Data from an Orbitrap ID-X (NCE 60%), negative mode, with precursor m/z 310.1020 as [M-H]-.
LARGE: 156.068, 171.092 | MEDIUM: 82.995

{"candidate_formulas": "C17H17N3OS (+0.1 ppm), C9H18F5N3OS (+0.6 ppm), C12H20F2NO4P (-1.7 ppm), C8H17F4N3O5 (-3.7 ppm), C12H12F3N7 (-4.3 ppm); 16 CHNOPSFCl formulas within 5 ppm", "formula": "C17H17N3OS", "fragments": "82.995 C4H3S-", "smiles": "Cn1nccc1-c1ccc(CCNC(=O)c2ccsc2)cc1", "name": "N-{2-[4-(1-methyl-1H-pyrazol-5-yl)phenyl]ethyl}thiophene-3-carboxamide"}
